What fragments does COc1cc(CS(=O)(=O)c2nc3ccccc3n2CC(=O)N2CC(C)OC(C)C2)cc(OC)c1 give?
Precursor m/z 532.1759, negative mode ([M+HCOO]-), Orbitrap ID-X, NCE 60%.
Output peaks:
44.9976(0.11) / 63.9617(1.00) / 117.0448(0.07) / 131.0604(0.09) / 136.0518(0.07) / 145.0395(0.28) / 151.0752(0.20) / 292.0833(0.05)
